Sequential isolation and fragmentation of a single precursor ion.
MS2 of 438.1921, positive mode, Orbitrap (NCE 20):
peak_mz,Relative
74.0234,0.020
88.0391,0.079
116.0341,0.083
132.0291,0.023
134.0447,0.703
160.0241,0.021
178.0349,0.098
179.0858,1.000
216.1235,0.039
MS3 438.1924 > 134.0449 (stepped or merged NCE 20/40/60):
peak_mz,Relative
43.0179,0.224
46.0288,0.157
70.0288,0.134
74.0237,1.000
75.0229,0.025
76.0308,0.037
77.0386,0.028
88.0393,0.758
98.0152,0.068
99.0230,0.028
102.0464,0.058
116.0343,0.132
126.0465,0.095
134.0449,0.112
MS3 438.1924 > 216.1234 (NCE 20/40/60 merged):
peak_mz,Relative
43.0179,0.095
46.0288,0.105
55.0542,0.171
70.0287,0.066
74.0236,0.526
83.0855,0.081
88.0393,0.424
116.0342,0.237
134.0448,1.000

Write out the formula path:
C25H28NO6+ -(C21H20O2)-> C4H8NO4+
C25H28NO6+ -(C15H10O2)-> C10H18NO4+
Q: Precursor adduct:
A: [M+H]+
Q: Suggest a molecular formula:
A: C25H27NO6
Q: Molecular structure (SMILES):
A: O=C(CC(NC(=O)OCC1c2ccccc2-c2ccccc21)C(=O)O)OC1CCCCC1
Q: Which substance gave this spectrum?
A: Fmoc-Asp(OcHex)-OH
